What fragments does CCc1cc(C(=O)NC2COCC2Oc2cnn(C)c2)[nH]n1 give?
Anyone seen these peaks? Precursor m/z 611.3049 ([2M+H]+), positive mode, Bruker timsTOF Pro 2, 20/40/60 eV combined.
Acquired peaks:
WEAK, up to 5%: [288.1449 [C14H18N5O2+], 184.1084 [C8H14N3O2+], 166.1005, 141.0669 [C6H9N2O2+], 125.0715 [C6H9N2O+], 111.0545 [C5H7N2O+]]
MEDIUM, 5 to 30%: [167.0824 [C8H11N2O2+], 123.0561 [C6H7N2O+]]
STRONG, over 30%: [306.1563 [C14H20N5O3+]]
CCS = 237.5
